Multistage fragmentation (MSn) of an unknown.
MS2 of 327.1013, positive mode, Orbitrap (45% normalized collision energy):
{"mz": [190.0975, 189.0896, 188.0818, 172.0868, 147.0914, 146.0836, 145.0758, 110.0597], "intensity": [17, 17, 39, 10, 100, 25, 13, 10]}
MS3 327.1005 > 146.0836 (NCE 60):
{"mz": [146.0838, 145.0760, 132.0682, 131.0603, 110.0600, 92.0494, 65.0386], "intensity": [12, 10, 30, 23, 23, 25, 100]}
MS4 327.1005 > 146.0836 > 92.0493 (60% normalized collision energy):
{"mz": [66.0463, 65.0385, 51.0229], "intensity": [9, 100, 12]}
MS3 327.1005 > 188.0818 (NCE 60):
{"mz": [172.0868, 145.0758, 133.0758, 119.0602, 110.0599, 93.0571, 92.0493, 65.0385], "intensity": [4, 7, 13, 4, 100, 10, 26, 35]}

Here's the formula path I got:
C17H16ClN4O+ -(C8H6ClN2O)-> C9H10N2+
C17H16ClN4O+ -(C7H6ClN)-> C10H10N3O+
Fragmented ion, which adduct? [M+H]+
Predicted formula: C17H15ClN4O
Structure, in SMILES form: Cc1ccc2nc(C)c(C(=O)NN=Cc3cccc(Cl)c3)n2c1
